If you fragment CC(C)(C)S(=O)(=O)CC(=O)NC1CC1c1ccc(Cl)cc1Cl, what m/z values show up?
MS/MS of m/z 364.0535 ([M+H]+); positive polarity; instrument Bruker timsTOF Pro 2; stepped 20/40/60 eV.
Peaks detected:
# Peak m/z	height
115.0554	0.12
130.0659	0.03
131.0738	0.04
137.0165	0.03
141.0112	0.04
149.0160	0.16
150.0239	0.22
158.9772	0.50
164.0270	0.06
166.0428	0.04
172.9926	0.05
182.9772	0.12
184.9926	0.46
200.0036	0.23
202.0189	0.20
208.0534	0.20
243.0216	0.06
244.0296	1.00
289.9807	0.05
307.9914	0.34
Collision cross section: 190.3
